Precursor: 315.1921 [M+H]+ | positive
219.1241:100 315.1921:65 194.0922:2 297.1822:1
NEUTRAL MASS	314.1855
FORMULA	C16H22N6O
RDBE	9
GROUPS	amide; pyrrolidine; pyrazole
SMILES	Cc1cc(C)n(CCNC(=O)c2ccc(N3CCCC3)nn2)n1
INSTRUMENT	Orbitrap ID-X
COLLISION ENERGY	20% (normalized)
